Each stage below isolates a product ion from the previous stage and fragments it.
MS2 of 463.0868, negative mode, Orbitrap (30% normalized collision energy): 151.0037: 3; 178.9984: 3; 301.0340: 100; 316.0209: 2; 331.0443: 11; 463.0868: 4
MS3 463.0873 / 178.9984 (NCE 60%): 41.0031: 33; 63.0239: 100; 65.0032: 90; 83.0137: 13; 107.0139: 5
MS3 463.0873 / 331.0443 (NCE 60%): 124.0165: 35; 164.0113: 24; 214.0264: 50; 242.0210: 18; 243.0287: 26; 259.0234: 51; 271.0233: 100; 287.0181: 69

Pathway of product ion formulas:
C21H19O12-, minus C5H8O4 gives C16H11O8-
Adduct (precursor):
[M-H]-
Which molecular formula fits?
C21H20O12
State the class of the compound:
Phenylpropanoids and polyketides > Flavonoids > Flavonoid glycosides
Biosynthetic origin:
Shikimates and Phenylpropanoids; Flavonoids
Enter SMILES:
O=c1c(O)c(-c2ccc(O)c(OC3OC(CO)C(O)C(O)C3O)c2)oc2cc(O)cc(O)c12
Structure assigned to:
quercetin-3'-glucoside
Organisms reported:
Gossypium hirsutum, Gossypium arboreum
